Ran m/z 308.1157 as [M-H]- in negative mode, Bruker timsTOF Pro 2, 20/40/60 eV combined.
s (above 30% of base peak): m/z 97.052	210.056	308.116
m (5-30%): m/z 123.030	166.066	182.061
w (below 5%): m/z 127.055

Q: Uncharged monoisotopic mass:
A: 309.1226
Q: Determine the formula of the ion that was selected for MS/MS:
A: C16H14N5O2-
Q: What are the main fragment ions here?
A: 210.056 C13H8NO2-; 182.061 C12H8NO-; 166.066 C12H8N-; 127.055 C10H7-; 123.030 C4H3N4O-; 97.052 C3H5N4-
Q: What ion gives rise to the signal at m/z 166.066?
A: C12H8N-
Q: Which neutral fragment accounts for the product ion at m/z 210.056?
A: C3H6N4
Q: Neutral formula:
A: C16H15N5O2
Q: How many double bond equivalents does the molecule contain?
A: 12
Q: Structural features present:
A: amide, benzene ring
Q: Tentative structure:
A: N(C(=O)CNC(=O)c1ccc2ccccc2c1)c1n[nH]c(C)n1
